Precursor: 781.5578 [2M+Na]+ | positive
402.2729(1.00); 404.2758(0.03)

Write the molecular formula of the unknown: C21H37N3O3. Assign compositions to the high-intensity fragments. 402.2729 C21H37N3NaO3+. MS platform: Bruker timsTOF Pro 2. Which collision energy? 40 eV. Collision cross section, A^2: 286.0.
